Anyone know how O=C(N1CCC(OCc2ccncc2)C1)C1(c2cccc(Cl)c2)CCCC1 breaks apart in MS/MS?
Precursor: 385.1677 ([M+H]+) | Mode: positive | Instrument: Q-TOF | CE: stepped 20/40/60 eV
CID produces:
s [over 30%]: 385.1685 [C22H26ClN2O2+]; 125.0159 [C7H6Cl+]; 179.0632 [C11H12Cl+]
m [5 to 30%]: 179.1188
w [up to 5%]: 108.0447 [C6H6NO+]; 109.0526; 110.0603 [C6H8NO+]
